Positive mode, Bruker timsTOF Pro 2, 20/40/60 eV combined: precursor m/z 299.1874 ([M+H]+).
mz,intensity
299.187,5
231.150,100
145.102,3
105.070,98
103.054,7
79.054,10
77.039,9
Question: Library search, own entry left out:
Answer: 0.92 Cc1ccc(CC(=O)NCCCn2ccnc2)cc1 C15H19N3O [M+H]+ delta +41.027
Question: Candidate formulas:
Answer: C14H23FN4O2 (-1.3 ppm), C17H22N4O (+2.6 ppm), C17H30S2 (+4.1 ppm), C16H26O5 (+7.0 ppm); 17 CHNOPSFCl formulas within 10 ppm
Question: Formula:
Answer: C17H22N4O
Question: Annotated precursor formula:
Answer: C17H23N4O+
Question: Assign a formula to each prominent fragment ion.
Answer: 231.150 C14H19N2O+, 105.070 C8H9+, 79.054 C6H7+
Question: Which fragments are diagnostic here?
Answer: 77.039 = phenyl
Question: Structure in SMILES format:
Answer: Cc1cccc(CN(C(=O)NCCn2ccnc2)C2CC2)c1
